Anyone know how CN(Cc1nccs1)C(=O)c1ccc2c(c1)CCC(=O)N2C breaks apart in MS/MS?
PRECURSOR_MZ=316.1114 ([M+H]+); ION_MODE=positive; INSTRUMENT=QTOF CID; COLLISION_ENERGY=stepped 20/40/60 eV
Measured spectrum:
#m/z (Th),norm. int.
91.055,0.04
115.055,0.02
117.058,0.09
118.065,0.04
132.081,0.09
142.066,0.03
160.076,0.07
188.071,1.00
Collision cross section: 178.5
